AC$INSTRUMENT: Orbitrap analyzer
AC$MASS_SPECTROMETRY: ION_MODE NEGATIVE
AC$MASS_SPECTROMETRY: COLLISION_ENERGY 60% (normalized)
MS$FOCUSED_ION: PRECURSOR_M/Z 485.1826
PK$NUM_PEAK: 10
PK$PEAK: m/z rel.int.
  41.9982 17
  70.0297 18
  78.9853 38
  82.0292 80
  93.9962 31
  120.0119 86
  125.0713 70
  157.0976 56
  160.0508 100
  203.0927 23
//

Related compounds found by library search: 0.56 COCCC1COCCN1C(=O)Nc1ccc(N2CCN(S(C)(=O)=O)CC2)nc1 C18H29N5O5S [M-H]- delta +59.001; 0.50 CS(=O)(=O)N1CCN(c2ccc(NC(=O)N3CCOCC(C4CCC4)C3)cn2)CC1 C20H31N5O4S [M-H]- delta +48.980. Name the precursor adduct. [M+HCOO]-. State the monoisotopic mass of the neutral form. 440.1842. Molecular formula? C18H28N6O5S. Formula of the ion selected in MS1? C19H29N6O7S-. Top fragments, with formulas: 157.0976 C7H13N2O2-, 120.0119 C3H6NO2S-, 93.9962 CH4NO2S-, 82.0292 C4H4NO-, 78.9853 CH3O2S-. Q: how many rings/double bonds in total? 8. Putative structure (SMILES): COCCN1CCN(C(=O)Nc2ccc(N3CCN(S(C)(=O)=O)CC3)nc2)CC1=O.
